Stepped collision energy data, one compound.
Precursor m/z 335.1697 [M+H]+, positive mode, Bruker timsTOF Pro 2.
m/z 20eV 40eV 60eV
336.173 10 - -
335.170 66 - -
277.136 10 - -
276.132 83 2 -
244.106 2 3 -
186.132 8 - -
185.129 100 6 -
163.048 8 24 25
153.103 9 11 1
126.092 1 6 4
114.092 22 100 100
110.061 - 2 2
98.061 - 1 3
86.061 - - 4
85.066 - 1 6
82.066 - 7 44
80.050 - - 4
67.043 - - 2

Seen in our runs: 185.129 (C9H17N2O2+) tops the low-energy scan, 114.092 (C6H12NO+) tops the high-energy scan.
FORMULA	C14H21F3N4O2
NAME	2-(methoxymethyl)-N-methyl-1-{[1-(2,2,2-trifluoroethyl)-1H-imidazol-2-yl]methyl}pyrrolidine-2-carboxamide
SMILES	N1(Cc2nccn2CC(F)(F)F)CCCC1(COC)C(=O)NC
